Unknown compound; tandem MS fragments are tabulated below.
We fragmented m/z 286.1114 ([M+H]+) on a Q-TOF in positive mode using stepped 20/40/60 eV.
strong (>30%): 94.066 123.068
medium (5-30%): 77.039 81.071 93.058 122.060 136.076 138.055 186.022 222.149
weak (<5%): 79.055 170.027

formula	C13H19NO4S
smiles	C1(CS(=O)(=O)Nc2cccc(OC)c2)CCCCO1
name	N-(3-methoxyphenyl)-1-(oxan-2-yl)methanesulfonamide
